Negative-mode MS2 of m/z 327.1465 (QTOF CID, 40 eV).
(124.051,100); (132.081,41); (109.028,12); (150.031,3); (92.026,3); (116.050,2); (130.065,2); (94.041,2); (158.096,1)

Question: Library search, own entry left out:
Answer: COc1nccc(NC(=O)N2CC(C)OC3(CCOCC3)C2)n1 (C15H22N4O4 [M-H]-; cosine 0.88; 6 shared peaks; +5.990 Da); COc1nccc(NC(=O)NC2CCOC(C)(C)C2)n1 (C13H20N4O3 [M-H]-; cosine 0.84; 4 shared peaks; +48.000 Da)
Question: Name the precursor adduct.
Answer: [M-H]-
Question: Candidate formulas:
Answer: C17H20N4O3 (+0.7 ppm), C10H26ClN6O2P (-1.7 ppm), C9H24N6O5S (+2.7 ppm), C13H28O7S (-5.5 ppm), C14H30Cl2N2S (+9.5 ppm); 45 CHNOPSFCl formulas within 10 ppm
Question: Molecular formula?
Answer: C17H20N4O3
Question: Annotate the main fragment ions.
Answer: 150.031 C6H4N3O2-; 132.081 C9H10N-; 124.051 C5H6N3O-; 109.028 C6H5O2-
Question: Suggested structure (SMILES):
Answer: c1ccccc1C1CN(C(=O)Nc2ccnc(OC)n2)CC(C)O1
